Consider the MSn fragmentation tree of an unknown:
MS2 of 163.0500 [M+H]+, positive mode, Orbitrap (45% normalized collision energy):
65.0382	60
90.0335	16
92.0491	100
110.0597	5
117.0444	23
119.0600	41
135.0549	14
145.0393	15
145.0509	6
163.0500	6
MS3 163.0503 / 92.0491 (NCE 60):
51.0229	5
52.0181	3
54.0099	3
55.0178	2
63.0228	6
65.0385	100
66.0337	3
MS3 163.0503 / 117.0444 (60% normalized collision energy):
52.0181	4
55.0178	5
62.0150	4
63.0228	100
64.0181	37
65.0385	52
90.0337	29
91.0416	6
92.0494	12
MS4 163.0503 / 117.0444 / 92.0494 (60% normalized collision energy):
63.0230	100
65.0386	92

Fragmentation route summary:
C8H7N2O2+, minus CH2O2 gives C7H5N2+
FORMULA	C8H6N2O2
SMILES	O=C(O)c1cccc2[nH]ncc12
NAME	1H-Indazole-4-carboxylic Acid
